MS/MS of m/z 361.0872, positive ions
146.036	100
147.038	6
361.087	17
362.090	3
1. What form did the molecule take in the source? [M+H]+
2. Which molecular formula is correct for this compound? C17H14ClFN4O2
3. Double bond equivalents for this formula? 12
4. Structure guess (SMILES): O=C(c1cnn2cccnc12)N1CCOC(c2ccc(F)cc2Cl)C1
5. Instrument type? Bruker timsTOF Pro 2
6. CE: 20 eV
7. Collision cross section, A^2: 178.2
